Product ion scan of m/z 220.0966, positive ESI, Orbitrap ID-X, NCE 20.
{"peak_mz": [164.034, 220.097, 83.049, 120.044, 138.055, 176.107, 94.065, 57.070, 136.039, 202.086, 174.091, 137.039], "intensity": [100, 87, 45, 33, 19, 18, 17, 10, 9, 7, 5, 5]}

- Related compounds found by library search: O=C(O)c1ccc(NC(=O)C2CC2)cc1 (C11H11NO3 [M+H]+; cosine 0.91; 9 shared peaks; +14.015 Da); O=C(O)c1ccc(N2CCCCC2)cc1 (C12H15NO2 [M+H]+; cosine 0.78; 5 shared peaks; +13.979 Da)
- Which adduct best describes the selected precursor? [M+H]+
- Which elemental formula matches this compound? C12H13NO3
- Are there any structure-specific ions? 57.070 = butyl cation
- Connectivity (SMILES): CC1CC1C(=O)Nc1ccc(C(=O)O)cc1
